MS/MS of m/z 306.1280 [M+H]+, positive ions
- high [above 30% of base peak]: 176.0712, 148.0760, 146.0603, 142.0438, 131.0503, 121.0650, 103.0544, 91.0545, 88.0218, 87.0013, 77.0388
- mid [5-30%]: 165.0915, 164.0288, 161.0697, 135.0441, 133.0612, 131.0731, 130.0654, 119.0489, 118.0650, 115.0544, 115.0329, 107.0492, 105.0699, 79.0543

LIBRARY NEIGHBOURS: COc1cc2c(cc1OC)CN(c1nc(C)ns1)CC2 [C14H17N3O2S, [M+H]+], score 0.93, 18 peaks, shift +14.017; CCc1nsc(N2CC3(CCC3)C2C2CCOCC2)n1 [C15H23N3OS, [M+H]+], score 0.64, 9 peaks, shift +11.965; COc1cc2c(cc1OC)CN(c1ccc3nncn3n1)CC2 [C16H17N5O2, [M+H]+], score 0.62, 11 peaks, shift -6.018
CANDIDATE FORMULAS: C15H19N3O2S (+3.0 ppm), C17H17F2NO2 (-6.6 ppm), C10H19F4N3OS (+7.3 ppm), C12H23N3O2S2 (-8.0 ppm); 41 CHNOPSFCl formulas within 10 ppm
FORMULA: C15H19N3O2S
DIAGNOSTIC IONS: 121.0650 = methoxybenzyl; 107.0492 = hydroxybenzyl; 91.0545 = benzyl/tropylium; 77.0388 = phenyl
SMILES: CCc1nsc(N2CCc3cc(OC)c(OC)cc3C2)n1
NAME: 2-(3-ethyl-1,2,4-thiadiazol-5-yl)-6,7-dimethoxy-1,2,3,4-tetrahydroisoquinoline
INSTRUMENT: Bruker timsTOF Pro 2
COLLISION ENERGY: 60 eV
CCS: 175.3
